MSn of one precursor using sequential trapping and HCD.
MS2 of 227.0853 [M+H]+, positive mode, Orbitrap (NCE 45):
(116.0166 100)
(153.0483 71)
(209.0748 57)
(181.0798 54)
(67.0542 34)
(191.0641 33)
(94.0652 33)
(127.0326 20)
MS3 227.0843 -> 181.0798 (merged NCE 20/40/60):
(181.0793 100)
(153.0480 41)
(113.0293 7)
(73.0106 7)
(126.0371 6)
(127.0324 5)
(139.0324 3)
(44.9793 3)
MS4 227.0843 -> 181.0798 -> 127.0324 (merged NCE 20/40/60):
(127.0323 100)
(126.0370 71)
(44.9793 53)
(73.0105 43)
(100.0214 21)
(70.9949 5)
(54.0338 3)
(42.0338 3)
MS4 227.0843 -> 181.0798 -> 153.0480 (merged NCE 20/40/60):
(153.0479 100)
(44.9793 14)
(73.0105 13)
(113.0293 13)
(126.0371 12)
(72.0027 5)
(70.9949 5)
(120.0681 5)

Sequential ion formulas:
C10H15N2O2S+ -(CH2O2)-> C9H13N2S+ -(C4H6)-> C5H7N2S+
C10H15N2O2S+ -(CH2O2)-> C9H13N2S+ -(C2H4)-> C7H9N2S+
formula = C10H14N2O2S
smiles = Cc1csc(N2CCCC(C(=O)O)C2)n1
name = 1-(4-methyl-1,3-thiazol-2-yl)piperidine-3-carboxylic acid
